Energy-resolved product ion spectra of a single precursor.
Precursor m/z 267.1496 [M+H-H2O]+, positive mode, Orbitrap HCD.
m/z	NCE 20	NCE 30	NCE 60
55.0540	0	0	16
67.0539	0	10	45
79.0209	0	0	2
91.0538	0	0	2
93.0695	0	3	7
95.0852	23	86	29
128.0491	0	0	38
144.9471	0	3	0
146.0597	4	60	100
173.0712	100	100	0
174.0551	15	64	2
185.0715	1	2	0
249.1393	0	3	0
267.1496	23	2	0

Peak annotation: 173.0712 C10H9N2O+, 128.0491 C9H6N+, 95.0852 C7H11+, 67.0539 C5H7+, 55.0540 C4H7+. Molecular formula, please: C17H20N2O2. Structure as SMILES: O=C(NCC1(O)CCCCC1)c1ccc2ccccc2n1.
